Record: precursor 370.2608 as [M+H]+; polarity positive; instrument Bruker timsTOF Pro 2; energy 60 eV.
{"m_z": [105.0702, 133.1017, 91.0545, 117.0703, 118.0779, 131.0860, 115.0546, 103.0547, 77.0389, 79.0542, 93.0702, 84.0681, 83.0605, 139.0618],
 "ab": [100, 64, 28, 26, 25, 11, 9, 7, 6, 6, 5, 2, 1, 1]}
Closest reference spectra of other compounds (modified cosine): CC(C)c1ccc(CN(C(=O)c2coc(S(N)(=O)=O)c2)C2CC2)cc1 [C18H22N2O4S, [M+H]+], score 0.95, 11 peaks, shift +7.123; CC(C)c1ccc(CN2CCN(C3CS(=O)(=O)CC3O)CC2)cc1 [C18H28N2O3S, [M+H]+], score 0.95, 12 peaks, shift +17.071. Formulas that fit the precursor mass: C18H32FN5O2 (-1.3 ppm), C21H31N5O (+1.8 ppm), C13H35N7O3S (+3.6 ppm), C16H31F4N5 (+5.3 ppm); 19 CHNOPSFCl formulas within 10 ppm. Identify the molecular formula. C21H31N5O. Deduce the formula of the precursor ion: C21H32N5O+. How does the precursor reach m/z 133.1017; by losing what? C11H19N5O. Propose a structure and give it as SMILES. CC(C)c1ccc(CN2CCN(C(=O)c3ncn(C(C)(C)C)n3)CC2)cc1. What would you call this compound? 1-(1-tert-butyl-1H-1,2,4-triazole-3-carbonyl)-4-{[4-(propan-2-yl)phenyl]methyl}piperazine.
